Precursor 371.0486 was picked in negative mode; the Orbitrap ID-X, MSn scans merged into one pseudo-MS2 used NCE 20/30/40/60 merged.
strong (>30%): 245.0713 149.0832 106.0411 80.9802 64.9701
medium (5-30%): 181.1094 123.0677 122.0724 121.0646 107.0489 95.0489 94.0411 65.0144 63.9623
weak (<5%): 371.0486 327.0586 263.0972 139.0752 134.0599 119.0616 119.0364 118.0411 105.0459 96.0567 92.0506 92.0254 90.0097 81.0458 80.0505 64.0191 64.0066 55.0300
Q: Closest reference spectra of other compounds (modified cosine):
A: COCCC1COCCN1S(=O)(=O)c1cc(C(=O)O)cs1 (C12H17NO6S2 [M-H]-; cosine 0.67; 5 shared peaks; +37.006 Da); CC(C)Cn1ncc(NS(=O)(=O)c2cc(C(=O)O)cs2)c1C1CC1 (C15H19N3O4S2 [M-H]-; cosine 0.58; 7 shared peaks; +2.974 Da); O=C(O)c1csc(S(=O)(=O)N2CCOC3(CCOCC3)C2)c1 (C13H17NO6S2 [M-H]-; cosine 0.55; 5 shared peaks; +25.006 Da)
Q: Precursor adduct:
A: [M-H]-
Q: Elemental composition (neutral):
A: C13H16N4O5S2
Q: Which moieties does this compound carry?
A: carboxylic acid, methoxy, sulfonamide, thiophene
Q: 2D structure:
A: COCCn1nnc2c1CCN(S(=O)(=O)c1cc(C(=O)O)cs1)C2
